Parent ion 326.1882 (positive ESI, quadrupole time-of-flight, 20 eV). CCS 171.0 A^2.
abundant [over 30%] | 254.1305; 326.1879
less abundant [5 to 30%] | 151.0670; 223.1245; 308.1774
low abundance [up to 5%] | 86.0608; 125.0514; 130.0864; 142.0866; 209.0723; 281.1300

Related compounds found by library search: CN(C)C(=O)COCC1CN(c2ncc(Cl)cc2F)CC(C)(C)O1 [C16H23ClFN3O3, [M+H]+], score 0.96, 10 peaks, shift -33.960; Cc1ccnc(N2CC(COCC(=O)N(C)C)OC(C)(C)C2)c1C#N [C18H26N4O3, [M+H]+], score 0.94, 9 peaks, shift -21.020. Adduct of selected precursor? [M+H]+. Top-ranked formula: C16H24FN3O3. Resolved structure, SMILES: CN(C)C(=O)COCC1CN(c2ncccc2F)CC(C)(C)O1.
